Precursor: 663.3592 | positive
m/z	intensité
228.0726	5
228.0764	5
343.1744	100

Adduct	[2M+Na]+
Formula	C16H24N4O3
Fragments	343.1744 C16H24N4NaO3+; 228.0764 C12H10N3O2+
Smiles	Cc1ccc(NC(=O)CCNC(=O)N2CC(C)OC(C)C2)nc1
Instrument	Bruker timsTOF Pro 2
Collision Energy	stepped 20/40/60 eV
Ccs	257.0
